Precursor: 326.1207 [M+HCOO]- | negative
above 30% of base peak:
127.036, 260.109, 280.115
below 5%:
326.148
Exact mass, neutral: 281.1227. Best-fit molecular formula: C15H17F2NO2. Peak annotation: 280.115 C15H16F2NO2-; 260.109 C15H15FNO2-; 127.036 C7H5F2-. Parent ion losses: CH2O2 (formic acid from the adduct) to 280.115. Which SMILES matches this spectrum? O=C(Cc1cccc(F)c1F)NC1CC12CCOCC2. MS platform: Bruker timsTOF Pro 2. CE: 20 eV. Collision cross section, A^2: 172.5.
